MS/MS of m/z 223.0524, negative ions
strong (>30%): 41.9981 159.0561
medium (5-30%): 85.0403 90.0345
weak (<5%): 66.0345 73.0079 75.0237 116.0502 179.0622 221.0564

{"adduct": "[M-H]-", "neutral_mass": "224.0597", "formula": "C10H9FN2O3", "groups": "carboxylic acid, urea, benzene ring, aryl fluoride", "smiles": "O=C(O)c1cc(N2CCNC2=O)ccc1F", "instrument": "Orbitrap ID-X", "collision_energy": "NCE 60%"}
